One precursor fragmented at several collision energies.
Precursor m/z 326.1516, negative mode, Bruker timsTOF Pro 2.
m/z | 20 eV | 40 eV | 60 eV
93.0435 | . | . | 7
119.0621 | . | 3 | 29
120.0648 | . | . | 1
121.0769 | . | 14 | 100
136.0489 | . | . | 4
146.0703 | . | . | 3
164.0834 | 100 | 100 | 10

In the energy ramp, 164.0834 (C8H10N3O-) starts as the base peak and 121.0769 (C7H9N2-) ends as it.
Adduct	[M-H]-
Formula	C18H21N3O3
Smiles	CC(CNC(=O)c1cnn2c1CCCC2)(C(=O)O)c1ccccc1
